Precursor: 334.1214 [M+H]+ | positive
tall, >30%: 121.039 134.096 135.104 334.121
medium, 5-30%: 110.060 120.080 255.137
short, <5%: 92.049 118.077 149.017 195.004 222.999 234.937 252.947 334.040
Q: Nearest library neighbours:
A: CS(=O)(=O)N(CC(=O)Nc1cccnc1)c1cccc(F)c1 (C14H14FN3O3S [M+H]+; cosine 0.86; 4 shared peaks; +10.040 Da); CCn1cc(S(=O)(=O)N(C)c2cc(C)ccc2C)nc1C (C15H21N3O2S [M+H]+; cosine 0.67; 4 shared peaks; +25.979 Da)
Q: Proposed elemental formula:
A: C16H19N3O3S
Q: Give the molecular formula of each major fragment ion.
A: 255.137 C15H17N3O+, 135.104 C9H13N+, 134.096 C9H12N+, 121.039 C6H5N2O+, 120.080 C8H10N+
Q: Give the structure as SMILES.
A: Cc1ccc(C)c(N(CC(=O)Nc2cccnc2)S(C)(=O)=O)c1
Q: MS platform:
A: Orbitrap ID-X
Q: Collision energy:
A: merged NCE 20/30/60
